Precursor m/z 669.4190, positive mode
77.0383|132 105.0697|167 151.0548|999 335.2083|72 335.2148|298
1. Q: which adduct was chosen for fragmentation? [2M+H]+
2. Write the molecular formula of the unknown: C19H27FN2O2
3. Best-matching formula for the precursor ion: C38H55F2N4O4+
4. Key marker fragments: 77.0383 = phenyl
5. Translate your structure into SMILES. Cc1cc(C(=O)N2CCC(C3CC(N)CCO3)CC2)cc(C)c1F
6. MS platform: Bruker timsTOF Pro 2
7. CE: 60 eV
8. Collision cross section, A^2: 270.9
